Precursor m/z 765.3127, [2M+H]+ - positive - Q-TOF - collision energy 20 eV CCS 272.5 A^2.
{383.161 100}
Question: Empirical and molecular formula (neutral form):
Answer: C21H22N2O5
